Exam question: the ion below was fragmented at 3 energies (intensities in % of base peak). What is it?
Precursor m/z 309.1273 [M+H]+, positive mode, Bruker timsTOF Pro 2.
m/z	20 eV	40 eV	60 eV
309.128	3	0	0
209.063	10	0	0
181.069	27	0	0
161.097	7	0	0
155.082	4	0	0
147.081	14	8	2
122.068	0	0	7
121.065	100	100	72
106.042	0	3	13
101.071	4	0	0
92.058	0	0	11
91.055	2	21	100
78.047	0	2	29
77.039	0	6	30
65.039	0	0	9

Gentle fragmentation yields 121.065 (C8H9O+) as the main ion, while stronger fragmentation makes 91.055 (C7H7+) the main ion.
Fragment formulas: 209.063 C11H13O2S+; 181.069 C10H13OS+; 121.065 C8H9O+; 106.042 C7H6O+; 91.055 C7H7+; 78.047 C6H6+; 77.039 C6H5+
Molecular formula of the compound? C15H20N2O3S
Proposed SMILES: COc1cccc(CSC(C)C(=O)NC(=O)NC2CC2)c1
